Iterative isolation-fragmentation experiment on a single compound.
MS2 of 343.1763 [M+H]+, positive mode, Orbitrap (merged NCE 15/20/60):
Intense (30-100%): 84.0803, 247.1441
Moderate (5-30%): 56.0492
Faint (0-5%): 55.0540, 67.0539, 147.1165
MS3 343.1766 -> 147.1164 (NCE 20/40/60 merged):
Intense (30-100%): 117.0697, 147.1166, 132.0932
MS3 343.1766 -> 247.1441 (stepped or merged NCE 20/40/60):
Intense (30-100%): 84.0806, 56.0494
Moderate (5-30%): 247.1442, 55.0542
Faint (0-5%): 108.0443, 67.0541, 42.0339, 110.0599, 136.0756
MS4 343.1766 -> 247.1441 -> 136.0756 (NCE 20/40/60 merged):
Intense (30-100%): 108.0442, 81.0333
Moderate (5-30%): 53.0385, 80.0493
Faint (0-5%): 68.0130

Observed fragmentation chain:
C18H23N4O3+ -(C4H4N2O)-> C14H19N2O2+ -(C6H9NO)-> C8H10NO+
FORMULA: C18H22N4O3
SMILES: CCOc1ccc(NC(=O)N2CCCC(Oc3ncccn3)C2)cc1
NAME: N-(4-ethoxyphenyl)-3-(pyrimidin-2-yloxy)piperidine-1-carboxamide
